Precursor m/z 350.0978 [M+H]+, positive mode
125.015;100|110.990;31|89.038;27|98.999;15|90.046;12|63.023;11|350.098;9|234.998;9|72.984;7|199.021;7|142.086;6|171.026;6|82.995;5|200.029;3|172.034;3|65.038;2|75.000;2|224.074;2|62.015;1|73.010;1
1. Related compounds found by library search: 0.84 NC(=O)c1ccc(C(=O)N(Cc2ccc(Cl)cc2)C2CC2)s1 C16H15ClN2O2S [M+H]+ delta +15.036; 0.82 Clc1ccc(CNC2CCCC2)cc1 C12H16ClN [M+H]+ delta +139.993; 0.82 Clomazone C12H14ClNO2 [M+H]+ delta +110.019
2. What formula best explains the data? C18H20ClNO2S
3. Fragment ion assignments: 125.015 C7H6Cl+, 110.990 C5H3OS+, 89.038 C7H5+
4. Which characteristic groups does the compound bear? amide; benzene ring; piperidine; thiophene; aryl chloride
5. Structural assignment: O=C(c1ccsc1)N1CCC(COCc2ccc(Cl)cc2)CC1
6. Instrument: Orbitrap ID-X, MSn scans merged into one pseudo-MS2
7. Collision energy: stepped or merged NCE 20/30/40/60
